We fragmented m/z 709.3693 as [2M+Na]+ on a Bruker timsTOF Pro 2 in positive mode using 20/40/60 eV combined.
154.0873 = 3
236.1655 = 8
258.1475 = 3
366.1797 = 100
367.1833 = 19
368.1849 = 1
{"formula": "C19H25N3O3", "fragments": "366.1797 C19H25N3NaO3+", "smiles": "O=C(CCc1nc(-c2ccco2)no1)N(CC1CC1)C1CCCCC1"}
